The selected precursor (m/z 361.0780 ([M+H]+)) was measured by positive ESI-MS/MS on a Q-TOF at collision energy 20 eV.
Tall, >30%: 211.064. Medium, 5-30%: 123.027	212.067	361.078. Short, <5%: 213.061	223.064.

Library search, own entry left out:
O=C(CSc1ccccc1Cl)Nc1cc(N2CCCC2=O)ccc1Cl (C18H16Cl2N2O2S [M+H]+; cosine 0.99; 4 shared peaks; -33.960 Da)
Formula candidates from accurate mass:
C15H18ClFN2O3S (-1.0 ppm), C18H17ClN2O2S (+2.2 ppm), C16H13FN4O3S (+4.1 ppm), C21H13FN2OS (-7.1 ppm); 139 CHNOPSFCl formulas within 10 ppm
Give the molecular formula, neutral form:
C18H17ClN2O2S
Main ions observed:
211.064 C10H12ClN2O+, 123.027 C7H7S+
functional_groups:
amide, lactam, thioether, benzene ring, aryl chloride
What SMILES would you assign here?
O=C(CSc1ccccc1)Nc1cc(N2CCCC2=O)ccc1Cl
